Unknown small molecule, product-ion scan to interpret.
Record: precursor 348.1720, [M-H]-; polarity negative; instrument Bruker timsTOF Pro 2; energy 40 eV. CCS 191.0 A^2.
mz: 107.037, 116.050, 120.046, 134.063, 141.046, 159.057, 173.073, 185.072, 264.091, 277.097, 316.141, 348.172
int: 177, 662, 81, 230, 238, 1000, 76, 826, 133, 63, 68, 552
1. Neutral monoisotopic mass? 349.1790
2. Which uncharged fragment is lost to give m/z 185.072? C10H13NO
3. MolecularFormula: C21H23N3O2
4. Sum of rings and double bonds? 12
5. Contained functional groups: amide, methoxy, aniline nitrogen, benzene ring, indole, piperidine
6. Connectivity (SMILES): COc1ccccc1N1CCC(NC(=O)c2cccc3cc[nH]c23)CC1
